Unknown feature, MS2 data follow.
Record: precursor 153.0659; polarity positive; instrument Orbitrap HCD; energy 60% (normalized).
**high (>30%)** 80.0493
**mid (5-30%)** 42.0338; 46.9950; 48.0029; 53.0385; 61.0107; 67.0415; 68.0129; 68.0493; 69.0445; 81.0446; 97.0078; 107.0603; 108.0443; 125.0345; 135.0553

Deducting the [M+H]+ adduct from the precursor gives 153.0659 - 1.0073 = 152.0586 Da.
Searching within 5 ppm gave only C7H8N2O2 (+0.3 ppm, RDBE 5), so the assignment is unambiguous.
Explaining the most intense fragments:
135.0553 C7H7N2O+, loss of water (H2O)
125.0345 C5H5N2O2+, loss of ethylene (C2H4)
107.0603 C6H7N2+, loss of formic acid (or H2O + CO) (CH2O2)
81.0446 C4H5N2+, loss of C3H4O2
69.0445 C3H5N2+, loss of C4H4O2
Which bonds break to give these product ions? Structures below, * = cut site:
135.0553 *C(=O)c1cnn2c1CCC2
107.0603 *c1cnn2c1CCC2
It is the C7H8N2O2 compound drawn as O=C(O)c1cnn2c1CCC2.
